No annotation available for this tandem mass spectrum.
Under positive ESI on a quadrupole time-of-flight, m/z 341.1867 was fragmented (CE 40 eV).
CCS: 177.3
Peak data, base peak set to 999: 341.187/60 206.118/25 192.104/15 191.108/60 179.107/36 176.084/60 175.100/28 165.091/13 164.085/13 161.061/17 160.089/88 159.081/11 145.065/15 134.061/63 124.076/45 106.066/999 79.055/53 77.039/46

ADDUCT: [M+H]+
FORMULA: C20H24N2O3
SMILES: CCc1ccnc(C(=O)N2CCc3cc(OC)c(OC)cc3CC2)c1
